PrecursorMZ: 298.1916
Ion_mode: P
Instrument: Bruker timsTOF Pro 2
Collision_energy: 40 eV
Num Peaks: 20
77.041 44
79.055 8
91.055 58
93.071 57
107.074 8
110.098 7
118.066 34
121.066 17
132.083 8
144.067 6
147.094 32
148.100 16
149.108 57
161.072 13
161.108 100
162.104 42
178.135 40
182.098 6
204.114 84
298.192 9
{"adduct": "[M+H-NH3]+", "candidate_formulas": "C18H26N4O (+0.7 ppm), C18H34S2 (+2.2 ppm), C16H31N2O2P (-4.6 ppm), C13H26F4N4 (+4.8 ppm), C17H30O5 (+4.9 ppm); 14 CHNOPSFCl formulas within 10 ppm", "formula": "C18H26N4O", "rdbe": "8", "smiles": "CN(C)c1nccc2c1CN(C(=O)C1CC3CC(N)C3C1)CC2"}
